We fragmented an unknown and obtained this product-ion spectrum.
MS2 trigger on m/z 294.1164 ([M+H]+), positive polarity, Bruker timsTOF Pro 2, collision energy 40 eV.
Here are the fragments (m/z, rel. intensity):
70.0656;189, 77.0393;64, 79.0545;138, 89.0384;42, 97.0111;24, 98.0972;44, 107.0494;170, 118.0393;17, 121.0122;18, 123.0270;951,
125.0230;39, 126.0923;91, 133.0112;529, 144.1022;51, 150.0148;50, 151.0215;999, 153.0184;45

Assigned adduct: [M+H]+. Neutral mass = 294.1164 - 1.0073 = 293.1091 Da.
Mass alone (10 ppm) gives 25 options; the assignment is C15H19NO3S, error +1.9 ppm, RDBE 7.
The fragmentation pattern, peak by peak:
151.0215 C8H7OS+, loss of C7H13NO2
144.1022 C7H14NO2+, loss of C8H6OS
133.0112 C8H5S+, loss of C7H15NO3
126.0923 C7H12NO+, loss of C8H8O2S
123.0270 C7H7S+, loss of C8H13NO3
107.0494 C7H7O+, loss of C8H13NO2S
79.0545 C6H7+, loss of C9H13NO3S
77.0393 C6H5+, loss of C9H15NO3S
70.0656 C4H8N+, loss of C11H12O3S
Structural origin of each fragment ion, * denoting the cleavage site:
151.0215 *C(=O)C1CC1c1ccsc1
144.1022 *N(CC(C)C(=O)O)C1CC1
123.0270 *C1CC1c1ccsc1
70.0656 *CN(*)C1CC1
Result: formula C15H19NO3S, SMILES CC(CN(C(=O)C1CC1c1ccsc1)C1CC1)C(=O)O
